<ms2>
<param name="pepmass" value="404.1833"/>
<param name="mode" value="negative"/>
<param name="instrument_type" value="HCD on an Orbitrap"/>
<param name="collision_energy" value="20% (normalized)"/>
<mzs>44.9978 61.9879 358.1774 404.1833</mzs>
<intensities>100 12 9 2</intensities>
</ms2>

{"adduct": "[M+HCOO]-", "precursor_ion": "C20H26N3O6-", "neutral_losses": "CH2O2 (formic acid from the adduct) to 358.1774", "formula": "C19H25N3O4", "smiles": "C1(=O)C2C3C=CC(C3)C2C(=O)N1CC(=O)NC1CCC(NC(C)=O)CC1"}
